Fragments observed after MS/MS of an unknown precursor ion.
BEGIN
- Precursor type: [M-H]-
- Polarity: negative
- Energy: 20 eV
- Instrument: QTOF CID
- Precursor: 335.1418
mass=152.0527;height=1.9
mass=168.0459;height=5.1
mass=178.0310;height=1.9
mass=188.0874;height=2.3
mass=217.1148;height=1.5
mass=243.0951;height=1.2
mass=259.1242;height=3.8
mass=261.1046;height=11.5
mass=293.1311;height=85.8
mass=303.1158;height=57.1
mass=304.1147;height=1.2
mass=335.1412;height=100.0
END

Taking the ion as [M-H]-, the neutral mass is 335.1418 + 1.0073 = 336.1491 Da.
formula_candidates=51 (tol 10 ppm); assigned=C17H21FN2O4; error=+1.6 ppm; rdbe=8
Diagnostic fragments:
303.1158 C16H16FN2O3-, loss of methanol (CH4O)
293.1311 C15H18FN2O3-, loss of ketene (C2H2O)
261.1046 C14H14FN2O2-, loss of C3H6O2
259.1242 C15H16FN2O-, loss of C2H4O3
Q: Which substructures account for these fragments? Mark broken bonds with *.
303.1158 *C(=O)c1ccc(F)cc1NC(=O)CC1CCCCN1C(C)=O
293.1311 *N1CCCCC1CC(=O)Nc1cc(F)ccc1C(=O)OC
Correct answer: COC(=O)c1ccc(F)cc1NC(=O)CC1CCCCN1C(C)=O with formula C17H21FN2O4
